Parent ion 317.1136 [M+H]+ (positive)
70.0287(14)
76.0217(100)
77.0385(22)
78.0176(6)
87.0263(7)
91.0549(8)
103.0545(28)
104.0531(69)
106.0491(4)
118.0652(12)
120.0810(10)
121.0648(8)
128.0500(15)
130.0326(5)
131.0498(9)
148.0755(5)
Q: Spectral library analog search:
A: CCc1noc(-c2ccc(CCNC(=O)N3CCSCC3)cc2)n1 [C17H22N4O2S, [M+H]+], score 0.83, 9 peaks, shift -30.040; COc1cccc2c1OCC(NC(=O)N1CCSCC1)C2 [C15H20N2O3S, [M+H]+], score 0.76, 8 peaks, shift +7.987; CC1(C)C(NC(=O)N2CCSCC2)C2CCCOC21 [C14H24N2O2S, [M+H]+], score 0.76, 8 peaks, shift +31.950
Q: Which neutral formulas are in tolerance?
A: C14H18F2N2O2S (+2.0 ppm), C9H19ClF2N6S (+4.7 ppm), C11H25ClN2O2S2 (+5.5 ppm), C10H21ClN2O7 (+8.2 ppm); 59 CHNOPSFCl formulas within 10 ppm
Q: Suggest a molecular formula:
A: C14H18F2N2O2S
Q: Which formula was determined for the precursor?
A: C14H19F2N2O2S+
Q: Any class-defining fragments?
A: 77.0385 = phenyl
Q: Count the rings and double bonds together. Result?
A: 6
Q: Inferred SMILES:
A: O=C(NCCc1ccccc1OC(F)F)N1CCSCC1
Q: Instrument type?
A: Bruker timsTOF Pro 2
Q: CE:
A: 60 eV
Q: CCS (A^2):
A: 166.6
